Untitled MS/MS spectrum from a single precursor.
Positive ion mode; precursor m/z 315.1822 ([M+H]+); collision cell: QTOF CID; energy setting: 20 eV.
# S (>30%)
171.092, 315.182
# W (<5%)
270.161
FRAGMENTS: 171.092 C11H11N2+
FORMULA: C17H22N4O2
SMILES: COC1CC(C(N)=O)N(Cc2ccc(-n3ccnc3)cc2C)C1
